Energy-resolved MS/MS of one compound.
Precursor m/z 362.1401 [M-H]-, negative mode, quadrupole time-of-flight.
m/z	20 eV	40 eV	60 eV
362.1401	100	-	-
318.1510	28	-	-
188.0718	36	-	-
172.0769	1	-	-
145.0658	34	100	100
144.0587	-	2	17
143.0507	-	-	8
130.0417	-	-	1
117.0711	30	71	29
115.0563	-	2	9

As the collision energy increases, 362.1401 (C22H20NO4-) gives way to 145.0658 (C10H9O-) as the dominant ion.
Fragment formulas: 318.1510 C21H20NO2-, 188.0718 C11H10NO2-, 145.0658 C10H9O-, 144.0587 C10H8O-, 117.0711 C9H9-. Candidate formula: C22H21NO4. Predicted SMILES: Cc1cc2cc(C(=O)N3CC(C(=O)O)C(c4ccccc4)C3)oc2cc1C. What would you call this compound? (3S,4R)-1-(5,6-dimethyl-1-benzofuran-2-carbonyl)-4-phenylpyrrolidine-3-carboxylic acid.
